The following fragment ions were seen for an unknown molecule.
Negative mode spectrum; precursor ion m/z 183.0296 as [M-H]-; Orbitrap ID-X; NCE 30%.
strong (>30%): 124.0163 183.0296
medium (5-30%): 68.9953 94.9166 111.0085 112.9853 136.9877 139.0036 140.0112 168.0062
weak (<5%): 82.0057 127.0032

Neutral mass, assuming [M-H]-: 183.0296 + 1.0073 = 184.0369 Da.
2 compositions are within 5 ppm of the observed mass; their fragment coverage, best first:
C8H8O5 -1.6 ppm, 89%
C6H10F2O2S -0.4 ppm, 84%
Consensus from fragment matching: C8H8O5 (-1.6 ppm error, RDBE 5).
Subformula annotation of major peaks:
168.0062 C7H4O5-, loss of a methyl radical (CH3)
140.0112 C6H4O4-, loss of C2H3O
139.0036 C6H3O4-, loss of C2H4O
124.0163 C6H4O3-, loss of C2H3O2
Identify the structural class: Benzoic acids and derivatives
Annotated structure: Methyl gallate (C8H8O5), C(=O)(OC)c1cc(O)c(O)c(O)c1
